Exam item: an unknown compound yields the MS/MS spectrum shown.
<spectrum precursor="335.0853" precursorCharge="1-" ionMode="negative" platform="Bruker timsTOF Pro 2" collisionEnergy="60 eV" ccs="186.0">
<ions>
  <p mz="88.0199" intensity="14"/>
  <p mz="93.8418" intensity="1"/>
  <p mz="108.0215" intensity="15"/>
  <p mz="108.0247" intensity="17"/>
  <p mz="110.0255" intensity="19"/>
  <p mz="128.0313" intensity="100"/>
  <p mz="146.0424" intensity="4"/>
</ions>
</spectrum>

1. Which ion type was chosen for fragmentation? [M-H]-
2. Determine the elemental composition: C16H14F2N2O4
3. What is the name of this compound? 5-{[1-(2,6-difluorophenyl)pyrrolidin-3-yl]carbamoyl}furan-2-carboxylic acid
4. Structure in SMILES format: C(=O)(O)c1ccc(C(=O)NC2CCN(c3c(F)cccc3F)C2)o1
